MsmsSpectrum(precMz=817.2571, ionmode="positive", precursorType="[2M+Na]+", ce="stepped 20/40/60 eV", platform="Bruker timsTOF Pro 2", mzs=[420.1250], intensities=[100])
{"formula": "C20H17F2N5O2", "rdbe": "14"}
